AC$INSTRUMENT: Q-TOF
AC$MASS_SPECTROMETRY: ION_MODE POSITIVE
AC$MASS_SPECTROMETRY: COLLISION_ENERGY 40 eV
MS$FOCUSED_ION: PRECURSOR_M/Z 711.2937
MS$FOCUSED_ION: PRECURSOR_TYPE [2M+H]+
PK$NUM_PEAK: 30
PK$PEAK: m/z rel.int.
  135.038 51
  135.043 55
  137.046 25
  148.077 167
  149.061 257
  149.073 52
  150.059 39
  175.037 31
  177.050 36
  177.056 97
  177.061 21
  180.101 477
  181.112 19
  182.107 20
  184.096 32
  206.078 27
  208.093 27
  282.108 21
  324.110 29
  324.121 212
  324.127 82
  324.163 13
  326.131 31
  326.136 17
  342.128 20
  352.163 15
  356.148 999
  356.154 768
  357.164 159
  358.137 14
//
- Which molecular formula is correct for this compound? C20H21NO5
- Enter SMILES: COC(=O)c1ccc(CN(C)C(=O)CCc2ccc3c(c2)OCO3)cc1
